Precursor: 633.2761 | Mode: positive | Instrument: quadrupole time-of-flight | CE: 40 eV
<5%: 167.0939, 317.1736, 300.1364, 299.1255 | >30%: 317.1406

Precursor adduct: [2M+H]+. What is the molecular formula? C16H17FN4O2. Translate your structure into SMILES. c1(C(C)C(=O)Nc2cc3n(n2)CCN(C)C3=O)cccc(F)c1.
